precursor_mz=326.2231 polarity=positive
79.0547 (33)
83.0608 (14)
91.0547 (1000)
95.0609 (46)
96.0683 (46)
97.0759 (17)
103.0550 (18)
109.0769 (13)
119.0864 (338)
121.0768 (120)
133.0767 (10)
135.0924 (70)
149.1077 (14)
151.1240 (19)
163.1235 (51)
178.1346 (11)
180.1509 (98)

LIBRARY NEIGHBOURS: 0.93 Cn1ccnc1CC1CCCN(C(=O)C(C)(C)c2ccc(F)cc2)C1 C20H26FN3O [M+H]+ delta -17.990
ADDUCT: [M+H]+
FORMULA: C20H27N3O
FRAGMENTS: 180.1509 C10H18N3+, 163.1235 C10H15N2+, 135.0924 C8H11N2+, 121.0768 C7H9N2+, 119.0864 C9H11+
SMILES: Cn1ccnc1CC1CCCN(C(=O)C(C)(C)c2ccccc2)C1
NAME: 2-methyl-1-{3-[(1-methyl-1H-imidazol-2-yl)methyl]piperidin-1-yl}-2-phenylpropan-1-one
INSTRUMENT: Bruker timsTOF Pro 2
COLLISION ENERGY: 60 eV
CCS: 179.2
